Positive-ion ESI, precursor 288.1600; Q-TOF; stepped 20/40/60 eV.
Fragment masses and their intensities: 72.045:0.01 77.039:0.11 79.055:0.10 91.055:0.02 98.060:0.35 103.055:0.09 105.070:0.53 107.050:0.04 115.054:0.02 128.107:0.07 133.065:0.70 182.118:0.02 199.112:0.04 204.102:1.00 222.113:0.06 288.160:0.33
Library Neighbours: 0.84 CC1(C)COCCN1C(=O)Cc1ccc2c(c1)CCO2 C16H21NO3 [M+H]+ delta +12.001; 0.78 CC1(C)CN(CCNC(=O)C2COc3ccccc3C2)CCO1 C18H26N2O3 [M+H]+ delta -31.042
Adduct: [M+H]+
Candidate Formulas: C8H23FN5O3P (+1.6 ppm), C14H22FNO4 (-2.0 ppm), C17H21NO3 (+2.0 ppm), C15H18FN5 (-6.6 ppm), C10H18FN7O2 (+7.4 ppm); 16 CHNOPSFCl formulas within 10 ppm
Formula: C17H21NO3
Name: 5-(3,4-dihydro-2H-1-benzopyran-2-carbonyl)-8-oxa-5-azaspiro[3.5]nonane
Smiles: C1OCCN(C(=O)C2CCc3ccccc3O2)C12CCC2
